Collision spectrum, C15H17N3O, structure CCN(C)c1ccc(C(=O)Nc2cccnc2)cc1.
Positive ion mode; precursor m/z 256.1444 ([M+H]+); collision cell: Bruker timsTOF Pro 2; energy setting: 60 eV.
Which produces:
strong (>30%): 77.040 [C6H5+] 79.056 [C6H7+] 91.055 [C7H7+] 104.051 [C7H6N+] 106.066 [C7H8N+] 118.066 [C8H8N+] 119.074 [C8H9N+] 162.092 [C10H12NO+]
CCS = 167.4
